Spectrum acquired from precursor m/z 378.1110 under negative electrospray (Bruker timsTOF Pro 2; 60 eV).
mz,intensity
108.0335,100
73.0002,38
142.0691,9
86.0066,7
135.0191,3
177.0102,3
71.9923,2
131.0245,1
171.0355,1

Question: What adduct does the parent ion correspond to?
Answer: [M-H]-
Question: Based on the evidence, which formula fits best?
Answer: C15H20F3N3O3S
Question: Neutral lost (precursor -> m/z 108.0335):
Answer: C10H15F3NO2S
Question: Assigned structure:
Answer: CC1(C)CCN(C(=O)Nc2ccc(OCC(F)(F)F)nc2)CCS1=O
